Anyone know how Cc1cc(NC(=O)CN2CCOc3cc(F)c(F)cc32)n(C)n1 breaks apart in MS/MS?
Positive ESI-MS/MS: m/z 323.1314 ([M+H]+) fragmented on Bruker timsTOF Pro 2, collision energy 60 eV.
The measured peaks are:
strong (>30%): 101.020 [C5H3F2+] 129.016 [C6H3F2O+] 156.026 [C7H4F2NO+] 184.058 [C9H8F2NO+]
medium (5-30%): 112.088 [C5H10N3+] 127.036 [C7H5F2+] 128.032 [C6H4F2N+] 143.031 [C7H5F2O+] 169.034
weak (<5%): 109.045 113.021 [C6H3F2+] 166.047 [C9H6F2N+]
